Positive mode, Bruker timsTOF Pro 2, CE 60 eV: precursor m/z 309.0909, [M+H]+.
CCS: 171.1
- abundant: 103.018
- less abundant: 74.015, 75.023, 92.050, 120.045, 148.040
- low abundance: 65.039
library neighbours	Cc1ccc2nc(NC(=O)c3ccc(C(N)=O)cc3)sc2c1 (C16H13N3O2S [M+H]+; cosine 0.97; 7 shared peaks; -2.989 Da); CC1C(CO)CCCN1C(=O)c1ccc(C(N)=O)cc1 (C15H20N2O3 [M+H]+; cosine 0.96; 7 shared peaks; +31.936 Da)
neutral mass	308.0831
formula	C14H16N2O4S
fragments	148.040 C8H6NO2+, 120.045 C7H6NO+, 103.018 C7H3O+, 92.050 C6H6N+, 75.023 C6H3+, 74.015 C6H2+
smiles	CCOC(=O)C1CSCN1C(=O)c1ccc(C(N)=O)cc1
